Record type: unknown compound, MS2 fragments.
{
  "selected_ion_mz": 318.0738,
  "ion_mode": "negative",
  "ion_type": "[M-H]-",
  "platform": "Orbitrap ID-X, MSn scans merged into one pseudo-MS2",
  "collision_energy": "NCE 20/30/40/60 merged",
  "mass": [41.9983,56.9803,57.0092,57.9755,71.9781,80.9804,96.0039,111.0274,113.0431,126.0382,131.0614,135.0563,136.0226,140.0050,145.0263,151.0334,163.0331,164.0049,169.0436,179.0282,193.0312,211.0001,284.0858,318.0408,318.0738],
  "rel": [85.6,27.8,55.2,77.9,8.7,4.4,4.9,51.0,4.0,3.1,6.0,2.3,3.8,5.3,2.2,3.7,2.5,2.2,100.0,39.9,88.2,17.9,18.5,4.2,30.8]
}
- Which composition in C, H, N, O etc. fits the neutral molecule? C15H17N3OS2
- Structure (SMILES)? CCc1cc(C(=O)NNC(=S)NCc2ccccc2)cs1
